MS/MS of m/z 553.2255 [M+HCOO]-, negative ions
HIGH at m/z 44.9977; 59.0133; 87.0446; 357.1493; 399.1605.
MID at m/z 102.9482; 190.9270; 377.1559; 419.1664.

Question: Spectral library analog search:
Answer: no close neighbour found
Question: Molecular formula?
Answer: C27H34F2O7
Question: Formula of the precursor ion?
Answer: C28H35F2O9-
Question: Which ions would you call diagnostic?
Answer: 59.0133 = acetate or sugar cross-ring ion
Question: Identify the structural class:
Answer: Steroids and steroid derivatives / Pregnane steroids
Question: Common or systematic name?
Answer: difluprednate
Question: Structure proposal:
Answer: CCCC(=O)OC1(C(=O)COC(C)=O)CCC2C3CC(F)C4=CC(=O)C=CC4(C)C3(F)C(O)CC21C
Question: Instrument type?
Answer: Orbitrap ID-X
Question: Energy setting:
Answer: merged NCE 20/30/60
